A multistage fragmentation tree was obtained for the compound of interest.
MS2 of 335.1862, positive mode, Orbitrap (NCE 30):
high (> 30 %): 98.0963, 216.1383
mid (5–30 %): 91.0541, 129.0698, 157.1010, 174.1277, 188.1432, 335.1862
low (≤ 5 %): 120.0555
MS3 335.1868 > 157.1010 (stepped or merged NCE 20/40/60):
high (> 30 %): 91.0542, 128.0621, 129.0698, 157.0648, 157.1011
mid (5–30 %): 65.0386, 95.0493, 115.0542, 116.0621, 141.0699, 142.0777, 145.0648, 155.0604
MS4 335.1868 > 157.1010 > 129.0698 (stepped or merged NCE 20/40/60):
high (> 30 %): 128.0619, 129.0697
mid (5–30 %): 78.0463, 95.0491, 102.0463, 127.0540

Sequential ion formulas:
C20H23N4O+ -(C8H10N4O)-> C12H13+ -(C2H4)-> C10H9+
1. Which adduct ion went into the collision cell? [M+H]+
2. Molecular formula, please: C20H22N4O
3. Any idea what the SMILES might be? O=C(Cn1nnc2ccccc21)N1CCCCCC1c1ccccc1
